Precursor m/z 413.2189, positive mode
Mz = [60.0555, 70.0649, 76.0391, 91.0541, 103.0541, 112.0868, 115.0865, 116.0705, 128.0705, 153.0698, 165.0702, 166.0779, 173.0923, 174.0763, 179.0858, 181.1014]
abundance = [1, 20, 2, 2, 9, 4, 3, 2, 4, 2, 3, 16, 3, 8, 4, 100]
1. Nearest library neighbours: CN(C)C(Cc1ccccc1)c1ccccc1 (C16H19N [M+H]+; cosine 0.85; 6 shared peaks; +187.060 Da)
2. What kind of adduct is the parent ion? [M+H]+
3. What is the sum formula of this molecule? C22H28N4O4
4. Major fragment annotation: 181.1014 C14H13+; 166.0779 C13H10+; 70.0649 C4H8N+
5. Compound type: Benzene and substituted derivatives / Diphenylmethanes
6. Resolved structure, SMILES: C(OCC(c1ccccc1)c1ccccc1)C(=O)NC(CCCN=C(N)N)C(=O)O
7. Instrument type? Orbitrap ID-X
8. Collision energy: NCE 45
